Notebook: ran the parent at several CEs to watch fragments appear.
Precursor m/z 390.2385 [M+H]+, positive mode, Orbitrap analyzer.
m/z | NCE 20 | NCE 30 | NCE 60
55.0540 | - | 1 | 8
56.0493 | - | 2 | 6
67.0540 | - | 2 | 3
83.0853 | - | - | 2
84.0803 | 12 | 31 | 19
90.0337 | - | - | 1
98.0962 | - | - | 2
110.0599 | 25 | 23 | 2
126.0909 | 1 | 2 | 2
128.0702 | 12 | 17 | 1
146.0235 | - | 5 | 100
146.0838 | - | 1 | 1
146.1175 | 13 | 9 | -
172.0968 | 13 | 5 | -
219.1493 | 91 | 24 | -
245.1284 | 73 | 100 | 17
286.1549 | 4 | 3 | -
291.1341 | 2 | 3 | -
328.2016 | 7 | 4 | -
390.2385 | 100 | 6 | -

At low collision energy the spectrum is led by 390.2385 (C21H32N3O4+); at high energy, 146.0235 (C8H4NO2+) takes over.
Which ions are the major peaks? 245.1284 C14H17N2O2+, 219.1493 C13H19N2O+, 172.0968 C8H14NO3+, 146.1175 C7H16NO2+, 146.0235 C8H4NO2+, 128.0702 C6H10NO2+, 110.0599 C6H8NO+, 84.0803 C5H10N+
Empirical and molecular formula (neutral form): C21H31N3O4
What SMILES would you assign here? O=C(Nc1ccc(C(=O)N2CCCCCC2)cc1)N1CCC(OCCO)CC1
